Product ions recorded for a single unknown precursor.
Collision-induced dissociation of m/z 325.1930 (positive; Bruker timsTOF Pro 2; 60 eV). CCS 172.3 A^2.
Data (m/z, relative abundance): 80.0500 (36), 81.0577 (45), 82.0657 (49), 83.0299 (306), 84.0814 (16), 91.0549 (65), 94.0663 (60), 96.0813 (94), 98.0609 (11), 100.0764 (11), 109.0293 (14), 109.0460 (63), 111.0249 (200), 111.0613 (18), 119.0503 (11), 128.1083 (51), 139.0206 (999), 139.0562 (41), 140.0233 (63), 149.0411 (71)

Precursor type [M+H]+; M(neutral) = 325.1930 - 1.0073 = 324.1857 Da.
Elemental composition C17H25FN2O3 (+2.5 ppm, RDBE 6), picked from 27 formulas within 10 ppm.
Fragment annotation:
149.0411 C9H6FO+, loss of C8H20N2O2
139.0206 C7H4FO2+, loss of C10H22N2O
128.1083 C7H14NO+, loss of C10H12FNO2
111.0249 C6H4FO+, loss of C11H22N2O2
109.0460 C7H6F+, loss of C10H20N2O3; fluorobenzyl
96.0813 C6H10N+, loss of C11H16FNO3
83.0299 C5H4F+, loss of C12H22N2O3
82.0657 C5H8N+, loss of C12H18FNO3
81.0577 C5H7N+, loss of C12H19FNO3
The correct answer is 2-ethoxy-3-fluoro-N-{[(2S,4S)-4-methoxy-1-methylpyrrolidin-2-yl]methyl}-N-methylbenzamide, C17H25FN2O3, SMILES CCOc1c(F)cccc1C(=O)N(C)CC1CC(OC)CN1C.
